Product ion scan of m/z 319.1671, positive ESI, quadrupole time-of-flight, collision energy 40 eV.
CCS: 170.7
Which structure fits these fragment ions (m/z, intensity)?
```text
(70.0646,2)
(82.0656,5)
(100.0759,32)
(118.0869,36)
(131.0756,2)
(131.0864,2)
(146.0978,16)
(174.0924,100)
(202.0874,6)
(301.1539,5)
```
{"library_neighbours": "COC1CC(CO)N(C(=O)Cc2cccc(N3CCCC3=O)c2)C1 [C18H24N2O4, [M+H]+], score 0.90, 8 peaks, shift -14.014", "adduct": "[M+H]+", "formula": "C17H22N2O4", "fragments": "301.1539 C17H21N2O3+; 202.0874 C12H12NO2+; 174.0924 C11H12NO+; 146.0978 C10H12N+; 118.0869 C5H12NO2+; 100.0759 C5H10NO+; 82.0656 C5H8N+", "diagnostic_ions": "70.0646 = pyrrolinium (proline/pyrrolidine immonium)", "smiles": "O=C1CCCN1c1cccc(CC(=O)N2CC(O)CC2CO)c1"}
